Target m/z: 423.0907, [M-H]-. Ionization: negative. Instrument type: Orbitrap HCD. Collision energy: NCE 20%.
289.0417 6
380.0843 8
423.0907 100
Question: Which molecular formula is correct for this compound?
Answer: C21H14F2N4O4
Question: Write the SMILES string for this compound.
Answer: COc1ccc(-c2noc(-c3ccc(NC(=O)c4cc(F)cc(F)c4)cc3O)n2)cn1
